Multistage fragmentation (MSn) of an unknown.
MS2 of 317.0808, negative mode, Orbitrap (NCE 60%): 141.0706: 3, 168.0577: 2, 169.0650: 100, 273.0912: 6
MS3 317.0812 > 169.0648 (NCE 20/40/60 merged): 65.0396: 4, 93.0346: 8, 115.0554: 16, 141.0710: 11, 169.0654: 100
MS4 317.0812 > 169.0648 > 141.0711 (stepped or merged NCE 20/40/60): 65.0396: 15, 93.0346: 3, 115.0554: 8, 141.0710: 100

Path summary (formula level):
C20H13O4- -(C8H4O3)-> C12H9O- -(CO)-> C11H9-
Q: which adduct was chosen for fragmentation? [M-H]-
What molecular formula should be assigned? C20H14O4
SMILES: O=C(O)c1ccccc1C(=O)c1ccc(O)c(-c2ccccc2)c1
Common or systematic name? Fendizoic acid
